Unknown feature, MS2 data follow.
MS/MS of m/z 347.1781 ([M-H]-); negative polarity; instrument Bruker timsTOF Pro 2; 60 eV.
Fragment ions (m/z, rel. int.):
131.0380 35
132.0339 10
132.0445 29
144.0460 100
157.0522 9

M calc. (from [M-H]-): 347.1781 + 1.0073 = 348.1854 Da
Mass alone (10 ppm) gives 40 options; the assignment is C22H24N2O2, error +4.6 ppm, RDBE 12.
Given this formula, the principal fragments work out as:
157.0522 C10H7NO-, loss of C12H16NO
144.0460 C9H6NO-, loss of C13H17NO
132.0445 C8H6NO-, loss of C14H17NO
131.0380 C8H5NO-, loss of C14H18NO
Identified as CCOc1cccc2[nH]cc(CC(=O)N(Cc3ccccc3)C3CC3)c12 (molecular formula C22H24N2O2).
